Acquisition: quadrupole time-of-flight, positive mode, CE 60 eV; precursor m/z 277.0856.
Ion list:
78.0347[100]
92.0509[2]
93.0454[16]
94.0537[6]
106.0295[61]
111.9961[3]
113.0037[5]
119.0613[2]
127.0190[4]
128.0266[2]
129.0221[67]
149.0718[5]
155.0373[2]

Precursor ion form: [M+H]+
neutral_monoisotopic_mass: 276.0778
Which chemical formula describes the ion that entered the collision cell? C13H14ClN4O+
What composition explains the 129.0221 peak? C5H6ClN2+
What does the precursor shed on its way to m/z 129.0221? C8H8N2O
Best-fit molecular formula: C13H13ClN4O
Ring/double-bond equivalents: 9
Molecular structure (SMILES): O=C(NCCNc1ccncc1Cl)c1cccnc1
Identity: N-{2-[(3-chloropyridin-4-yl)amino]ethyl}pyridine-3-carboxamide
